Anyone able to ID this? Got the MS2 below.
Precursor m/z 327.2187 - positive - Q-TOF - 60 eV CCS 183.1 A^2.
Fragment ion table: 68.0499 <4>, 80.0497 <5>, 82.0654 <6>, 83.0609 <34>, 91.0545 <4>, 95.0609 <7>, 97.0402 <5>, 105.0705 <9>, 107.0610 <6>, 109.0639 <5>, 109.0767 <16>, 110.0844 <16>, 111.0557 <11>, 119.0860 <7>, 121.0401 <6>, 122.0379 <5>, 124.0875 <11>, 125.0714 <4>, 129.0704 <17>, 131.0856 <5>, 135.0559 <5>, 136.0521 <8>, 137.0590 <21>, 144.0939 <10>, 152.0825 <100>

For [M+H]+ the neutral molecule weighs 327.2187 - 1.0073 = 326.2114.
Tolerance 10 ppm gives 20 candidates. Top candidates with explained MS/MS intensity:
C16H27FN4O2 -1.2 ppm, 93%
C19H26N4O +2.3 ppm, 94%
C17H31N2O2P -2.7 ppm, 50%
C12H23FN10 +7.1 ppm, 49%
C16H30N4OS -8.0 ppm, 89%
Highest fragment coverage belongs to C19H26N4O, which deviates by +2.3 ppm and has RDBE 9.
Working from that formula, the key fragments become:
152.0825 C7H10N3O+, loss of C12H17N
137.0590 C6H7N3O+, loss of C13H20N
129.0704 C10H9+, loss of C9H18N4O
109.0767 C6H9N2+, loss of C13H18N2O
83.0609 C4H7N2+, loss of C15H20N2O
Q: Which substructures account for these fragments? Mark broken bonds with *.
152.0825 *C(=O)Nc1c(C)nn(C)c1C
129.0704 *CC(*)c1cc(C)ccc1C
109.0767 *c1c(C)nn(C)c1C
The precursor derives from 2-(2,5-dimethylphenyl)-N-(1,3,5-trimethyl-1H-pyrazol-4-yl)pyrrolidine-1-carboxamide (C19H26N4O), SMILES Cc1ccc(C)c(C2CCCN2C(=O)Nc2c(C)nn(C)c2C)c1.
